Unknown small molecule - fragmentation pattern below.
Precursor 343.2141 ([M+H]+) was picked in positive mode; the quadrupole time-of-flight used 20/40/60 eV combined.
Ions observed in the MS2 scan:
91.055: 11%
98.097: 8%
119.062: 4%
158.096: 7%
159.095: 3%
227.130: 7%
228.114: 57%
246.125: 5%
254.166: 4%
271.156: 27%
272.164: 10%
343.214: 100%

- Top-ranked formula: C19H26N4O2
- Structural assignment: C1CN(C(=O)c2nc(C)n(-c3ccccc3C(C)C)n2)CC(C)(C)O1
- Compound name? 2,2-dimethyl-4-{5-methyl-1-[2-(propan-2-yl)phenyl]-1H-1,2,4-triazole-3-carbonyl}morpholine
